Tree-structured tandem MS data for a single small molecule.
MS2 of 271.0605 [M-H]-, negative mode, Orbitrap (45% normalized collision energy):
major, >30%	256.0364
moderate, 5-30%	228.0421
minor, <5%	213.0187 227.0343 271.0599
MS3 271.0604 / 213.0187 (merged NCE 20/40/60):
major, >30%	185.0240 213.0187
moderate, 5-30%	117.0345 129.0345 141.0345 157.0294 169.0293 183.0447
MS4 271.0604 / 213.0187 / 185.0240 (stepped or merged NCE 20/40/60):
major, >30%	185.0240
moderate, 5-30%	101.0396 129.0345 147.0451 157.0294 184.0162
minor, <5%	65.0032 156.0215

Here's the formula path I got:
C15H11O5-, minus C3H6O gives C12H5O4-, minus CO gives C11H5O3-
Q: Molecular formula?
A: C15H12O5
Q: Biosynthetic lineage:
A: Polyketides > Xanthones
Q: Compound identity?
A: Griseoxanthone C
Q: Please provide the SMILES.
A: COc1cc(O)c2c(=O)c3c(C)cc(O)cc3oc2c1
